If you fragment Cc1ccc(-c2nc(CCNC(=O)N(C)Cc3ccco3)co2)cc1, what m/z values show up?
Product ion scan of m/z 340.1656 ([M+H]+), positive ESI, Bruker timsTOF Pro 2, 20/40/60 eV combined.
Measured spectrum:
81.0347 25 C5H5O+
91.0553 5 C7H7+
112.0765 6 C6H10NO+
117.0698 3
118.0661 17 C8H8N+
131.0863 9
144.0815 3 C10H10N+
158.0973 10 C11H12N+
186.0922 11 C12H12NO+
229.0984 100 C13H13N2O2+
283.1448 5
309.1245 9 C18H17N2O3+
340.1664 4 C19H22N3O3+
